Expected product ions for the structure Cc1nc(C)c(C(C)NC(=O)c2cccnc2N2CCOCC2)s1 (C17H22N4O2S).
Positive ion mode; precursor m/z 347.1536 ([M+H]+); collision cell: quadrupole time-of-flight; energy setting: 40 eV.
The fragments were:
65.039	3
99.027	17
114.037	4
133.076	3
140.053	100
142.049	5
145.077	9
161.072	24
191.082	13
